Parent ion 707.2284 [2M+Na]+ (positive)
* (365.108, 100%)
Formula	C16H17F3N2O3
Instrument	Bruker timsTOF Pro 2
Collision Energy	20 eV
Ccs	247.8
